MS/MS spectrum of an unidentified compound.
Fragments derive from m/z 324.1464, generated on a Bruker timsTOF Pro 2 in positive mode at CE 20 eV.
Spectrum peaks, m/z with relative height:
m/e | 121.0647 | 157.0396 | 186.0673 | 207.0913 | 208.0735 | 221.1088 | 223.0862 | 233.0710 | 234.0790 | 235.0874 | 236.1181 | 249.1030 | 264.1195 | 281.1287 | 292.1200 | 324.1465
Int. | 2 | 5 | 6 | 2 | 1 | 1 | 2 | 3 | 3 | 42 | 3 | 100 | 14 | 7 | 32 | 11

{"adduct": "[M+H]+", "neutral_mass": "323.1382", "precursor_ion": "C17H18N5O2+", "fragments": "292.1200 C16H14N5O+", "neutral_losses": "CH4O (methanol) to 292.1200", "formula": "C17H17N5O2", "rdbe": "12", "groups": "amide, methoxy, benzene ring", "smiles": "c1ccccc1C(OC)C(=O)Nc1cccc(-c2nnnn2C)c1"}
